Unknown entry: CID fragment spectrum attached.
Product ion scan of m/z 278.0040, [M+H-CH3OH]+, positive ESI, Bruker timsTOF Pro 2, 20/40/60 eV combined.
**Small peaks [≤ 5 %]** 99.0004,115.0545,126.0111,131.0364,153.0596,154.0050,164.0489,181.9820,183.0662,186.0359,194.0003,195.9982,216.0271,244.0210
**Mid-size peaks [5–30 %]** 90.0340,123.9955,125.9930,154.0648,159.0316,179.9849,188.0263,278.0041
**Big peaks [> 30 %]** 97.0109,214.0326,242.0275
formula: C14H12ClNO3S
smiles: COC(=O)c1ccc(Cl)c(NC(=O)Cc2cccs2)c1
